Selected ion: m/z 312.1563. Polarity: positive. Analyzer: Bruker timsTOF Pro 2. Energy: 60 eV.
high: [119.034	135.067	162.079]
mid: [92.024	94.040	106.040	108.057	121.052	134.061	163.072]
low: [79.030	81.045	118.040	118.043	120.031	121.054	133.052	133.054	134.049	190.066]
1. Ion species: [M+H]+
2. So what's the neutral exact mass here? 311.1495
3. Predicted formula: C15H17N7O
4. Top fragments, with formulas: 162.079 C7H8N5+; 134.061 C8H8NO+; 133.054 C8H7NO+; 121.052 C5H5N4+; 79.030 C4H3N2+
5. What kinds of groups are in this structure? amide, pyridine, imidazole, pyrimidine
6. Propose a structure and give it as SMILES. CN(CC(=O)NCCc1ccccn1)c1ncnc2nc[nH]c12
